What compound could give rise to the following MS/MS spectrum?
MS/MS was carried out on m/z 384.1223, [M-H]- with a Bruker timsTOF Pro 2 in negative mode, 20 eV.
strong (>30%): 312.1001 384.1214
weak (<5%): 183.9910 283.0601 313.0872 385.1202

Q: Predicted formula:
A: C18H24ClNO6
Q: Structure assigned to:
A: 3-[1-(3-chloro-4-ethoxy-5-methoxyphenyl)-N-(oxan-4-yl)formamido]propanoic acid
Q: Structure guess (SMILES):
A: CCOc1c(Cl)cc(C(=O)N(CCC(=O)O)C2CCOCC2)cc1OC
